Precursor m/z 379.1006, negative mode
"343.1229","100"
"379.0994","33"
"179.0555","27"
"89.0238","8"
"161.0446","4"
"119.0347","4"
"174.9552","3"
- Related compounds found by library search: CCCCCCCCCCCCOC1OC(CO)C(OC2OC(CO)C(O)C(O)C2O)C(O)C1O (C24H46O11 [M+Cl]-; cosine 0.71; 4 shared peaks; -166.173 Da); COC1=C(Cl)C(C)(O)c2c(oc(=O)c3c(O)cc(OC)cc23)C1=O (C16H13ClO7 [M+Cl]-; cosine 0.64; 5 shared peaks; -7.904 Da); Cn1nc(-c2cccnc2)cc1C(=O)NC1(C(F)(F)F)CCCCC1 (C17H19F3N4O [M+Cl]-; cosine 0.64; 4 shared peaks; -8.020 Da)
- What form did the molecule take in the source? [M+Cl]-
- Exact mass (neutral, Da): 344.1319
- Formula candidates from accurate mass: C13H23ClF2N2O4 (-0.7 ppm), C12H24O11 (-1.9 ppm), C12H15F3N8O (-2.6 ppm), C14H18F6N2O (-3.3 ppm), C13H28O6S2 (-4.5 ppm); 31 CHNOPSFCl formulas within 5 ppm
- Based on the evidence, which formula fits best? C12H24O11
- What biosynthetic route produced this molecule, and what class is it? Carbohydrates > Saccharides
- Structure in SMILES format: OCC(O)C(O)C(OC1OC(CO)C(O)C(O)C1O)C(O)CO
- Where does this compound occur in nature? Helianthus annuus
- Instrument: Orbitrap ID-X
- Which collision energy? NCE 20
